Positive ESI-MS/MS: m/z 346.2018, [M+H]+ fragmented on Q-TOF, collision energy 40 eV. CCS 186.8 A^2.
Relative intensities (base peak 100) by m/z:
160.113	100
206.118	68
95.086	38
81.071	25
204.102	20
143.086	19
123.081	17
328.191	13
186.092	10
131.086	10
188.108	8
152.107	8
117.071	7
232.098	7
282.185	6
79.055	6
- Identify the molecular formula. C20H27NO4
- Record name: 1-[3-(5-methyloxolan-2-yl)propanoyl]-4-phenylpiperidine-4-carboxylic acid
- What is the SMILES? c1ccc(C2(C(=O)O)CCN(C(=O)CCC3CCC(C)O3)CC2)cc1
